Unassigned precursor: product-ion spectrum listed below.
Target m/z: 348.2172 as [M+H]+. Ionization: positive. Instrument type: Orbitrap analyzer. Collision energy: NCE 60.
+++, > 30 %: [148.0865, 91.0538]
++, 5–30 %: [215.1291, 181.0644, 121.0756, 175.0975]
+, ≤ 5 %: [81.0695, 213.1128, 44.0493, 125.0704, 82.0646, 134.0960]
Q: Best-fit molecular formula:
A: C21H25N5
Q: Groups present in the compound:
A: tertiary amine, aniline nitrogen, benzene ring, pyrrolidine, pyrazole, pyrimidine
Q: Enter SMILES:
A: Cc1cc(N2CC3CN(Cc4ccccc4)CC3C2)n2nc(C)cc2n1
